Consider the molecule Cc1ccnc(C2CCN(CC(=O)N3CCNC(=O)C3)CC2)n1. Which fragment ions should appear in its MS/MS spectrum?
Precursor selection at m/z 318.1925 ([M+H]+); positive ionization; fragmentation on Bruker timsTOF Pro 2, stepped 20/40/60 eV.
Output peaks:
96.0817:0.028 C6H10N+
132.0692:0.147 C8H8N2+
133.0768:0.064 C8H9N2+
145.0768:0.033 C9H9N2+
146.0841:0.040 C9H10N2+
147.0926:0.530 C9H11N2+
159.0929:0.038 C10H11N2+
161.1082:0.118 C10H13N2+
162.1070:0.022
190.1347:0.704 C11H16N3+
318.1931:1.000 C16H24N5O2+
CCS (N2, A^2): 181.1
